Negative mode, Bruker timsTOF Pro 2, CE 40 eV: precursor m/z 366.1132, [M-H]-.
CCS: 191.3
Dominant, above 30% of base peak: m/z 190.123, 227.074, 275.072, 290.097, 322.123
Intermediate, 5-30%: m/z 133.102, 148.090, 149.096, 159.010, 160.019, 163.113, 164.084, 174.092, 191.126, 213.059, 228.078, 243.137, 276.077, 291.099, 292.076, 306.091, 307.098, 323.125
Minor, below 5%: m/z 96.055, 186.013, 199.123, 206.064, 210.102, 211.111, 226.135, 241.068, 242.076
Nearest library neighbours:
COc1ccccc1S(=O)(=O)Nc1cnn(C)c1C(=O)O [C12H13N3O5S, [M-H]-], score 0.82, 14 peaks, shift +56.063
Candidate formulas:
C16H21N3O5S (+0.8 ppm), C19H26ClNS2 (+2.6 ppm), C15H26ClNO5S (-4.2 ppm); 102 CHNOPSFCl formulas within 10 ppm
Neutral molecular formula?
C16H21N3O5S
Which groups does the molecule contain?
carboxylic acid; methoxy; sulfonamide; benzene ring; pyrazole
Identify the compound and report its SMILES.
COc1ccc(C(C)(C)C)cc1S(=O)(=O)Nc1cnn(C)c1C(=O)O
